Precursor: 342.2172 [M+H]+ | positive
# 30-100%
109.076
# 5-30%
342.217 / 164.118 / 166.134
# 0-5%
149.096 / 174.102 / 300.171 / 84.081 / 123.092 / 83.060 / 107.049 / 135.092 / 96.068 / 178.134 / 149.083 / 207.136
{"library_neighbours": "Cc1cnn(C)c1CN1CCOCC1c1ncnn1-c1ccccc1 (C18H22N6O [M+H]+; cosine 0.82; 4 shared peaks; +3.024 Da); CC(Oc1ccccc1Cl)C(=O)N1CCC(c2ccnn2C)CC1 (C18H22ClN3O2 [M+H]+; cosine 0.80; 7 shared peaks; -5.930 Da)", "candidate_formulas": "C12H31N5O4S (+0.7 ppm), C20H27N3O2 (-1.2 ppm), C12H29ClFN7O (-2.0 ppm), C13H24FN9O (+3.3 ppm), C17H28FN3O3 (-4.5 ppm); 14 CHNOPSFCl formulas within 5 ppm", "formula": "C20H27N3O2", "diagnostic_ions": "84.081 = tetrahydropyridinium (piperidine type)", "rdbe": "9", "smiles": "c1(C(C)C)ccc(OCC(=O)N2CCC(c3cncn3C)CC2)cc1", "instrument": "Orbitrap ID-X", "collision_energy": "45% (normalized)"}
